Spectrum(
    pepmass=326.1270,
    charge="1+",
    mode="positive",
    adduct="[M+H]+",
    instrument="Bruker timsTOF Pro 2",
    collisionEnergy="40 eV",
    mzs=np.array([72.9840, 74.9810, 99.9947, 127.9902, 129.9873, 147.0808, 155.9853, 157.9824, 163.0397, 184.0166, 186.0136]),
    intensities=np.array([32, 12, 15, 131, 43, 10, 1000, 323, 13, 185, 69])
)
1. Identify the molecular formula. C15H20ClN3O3
2. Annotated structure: CCOc1ncc(C(=O)N2CCN3CCOCC3C2)cc1Cl
